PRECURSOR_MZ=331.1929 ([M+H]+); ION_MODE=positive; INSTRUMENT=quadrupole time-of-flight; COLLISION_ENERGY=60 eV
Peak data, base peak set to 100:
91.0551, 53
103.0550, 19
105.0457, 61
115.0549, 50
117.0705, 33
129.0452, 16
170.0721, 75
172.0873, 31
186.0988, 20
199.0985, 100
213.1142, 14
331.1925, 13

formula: C21H22N4
smiles: C1(c2ccccc2)CCN(c2cc(C)nc(-c3ccncc3)n2)CC1
